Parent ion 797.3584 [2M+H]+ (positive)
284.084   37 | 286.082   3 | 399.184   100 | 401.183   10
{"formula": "C23H27ClN2O2", "fragments": "284.084 C17H15ClNO+", "rdbe": "11", "smiles": "O=C(c1cccc(NC2CC(c3ccccc3Cl)C2)c1)N1CCCC(CO)C1", "instrument": "Bruker timsTOF Pro 2", "collision_energy": "stepped 20/40/60 eV", "ccs": "276.9"}
